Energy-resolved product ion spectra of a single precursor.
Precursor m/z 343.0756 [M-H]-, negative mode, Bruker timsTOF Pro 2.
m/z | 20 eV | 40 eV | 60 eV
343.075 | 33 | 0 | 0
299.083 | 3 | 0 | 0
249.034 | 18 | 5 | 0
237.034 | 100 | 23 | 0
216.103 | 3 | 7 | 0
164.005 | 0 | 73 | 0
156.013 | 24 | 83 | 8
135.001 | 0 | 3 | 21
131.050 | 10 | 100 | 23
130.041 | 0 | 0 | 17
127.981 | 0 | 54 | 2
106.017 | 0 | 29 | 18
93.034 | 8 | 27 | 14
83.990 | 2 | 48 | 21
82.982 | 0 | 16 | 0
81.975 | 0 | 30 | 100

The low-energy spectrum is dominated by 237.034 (C10H9N2O3S-), the high-energy spectrum by 81.975 (C3NS-).
1. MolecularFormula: C17H16N2O4S
2. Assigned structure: CCOC(=O)c1csc(CNC(=O)C2=Cc3ccccc3OC2)n1
3. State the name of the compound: ethyl 2-{[(2H-chromen-3-yl)formamido]methyl}-1,3-thiazole-4-carboxylate
